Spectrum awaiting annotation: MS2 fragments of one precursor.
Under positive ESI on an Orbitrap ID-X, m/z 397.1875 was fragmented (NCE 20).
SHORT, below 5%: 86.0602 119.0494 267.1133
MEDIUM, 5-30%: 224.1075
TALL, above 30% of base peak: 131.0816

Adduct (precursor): [M+H]+
Enter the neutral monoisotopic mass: 396.1798
Ion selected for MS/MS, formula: C21H25N4O4+
Give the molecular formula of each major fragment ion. 224.1075 C15H14NO+, 131.0816 C5H11N2O2+
Can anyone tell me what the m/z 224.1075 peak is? C15H14NO+
Q: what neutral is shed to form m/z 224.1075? C6H11N3O3
Formula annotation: C21H24N4O4
Equivalents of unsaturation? 12
Functional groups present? amide; urea; benzene ring; morpholine
Report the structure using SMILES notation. Cc1ccc(C(=O)Nc2cccc(CNC(=O)N3CCOC(C(N)=O)C3)c2)cc1
